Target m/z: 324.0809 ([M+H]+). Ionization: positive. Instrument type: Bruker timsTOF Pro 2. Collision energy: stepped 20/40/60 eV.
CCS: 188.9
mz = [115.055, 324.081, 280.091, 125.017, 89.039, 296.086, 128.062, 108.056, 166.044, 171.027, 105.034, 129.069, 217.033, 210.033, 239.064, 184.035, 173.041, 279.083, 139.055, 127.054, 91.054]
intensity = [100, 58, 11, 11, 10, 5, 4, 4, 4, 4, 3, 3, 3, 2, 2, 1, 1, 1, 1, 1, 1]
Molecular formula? C17H13N3O2S. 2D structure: Cn1cc(-c2ncc(C(=O)OCC#Cc3ccccc3)s2)cn1.
